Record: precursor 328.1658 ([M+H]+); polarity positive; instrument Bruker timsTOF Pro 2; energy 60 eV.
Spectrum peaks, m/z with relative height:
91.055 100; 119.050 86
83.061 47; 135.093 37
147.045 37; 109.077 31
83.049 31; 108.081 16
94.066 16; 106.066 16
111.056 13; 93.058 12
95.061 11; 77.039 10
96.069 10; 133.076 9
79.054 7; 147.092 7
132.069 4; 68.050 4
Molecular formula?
C18H21N3O3
Write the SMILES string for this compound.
Cn1cncc1C1CC(NC(=O)c2ccc3c(c2)COC3)CCO1
